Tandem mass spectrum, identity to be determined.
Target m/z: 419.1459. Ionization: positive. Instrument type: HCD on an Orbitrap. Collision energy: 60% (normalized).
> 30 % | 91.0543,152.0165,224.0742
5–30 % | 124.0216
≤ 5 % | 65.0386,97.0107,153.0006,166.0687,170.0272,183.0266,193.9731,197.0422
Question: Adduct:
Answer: [M+H]+
Question: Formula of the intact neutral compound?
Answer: C21H26N2O3S2
Question: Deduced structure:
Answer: CCOC(=O)c1c(NC(=S)NCc2ccccc2)sc2c1CC(C)(CC)OC2
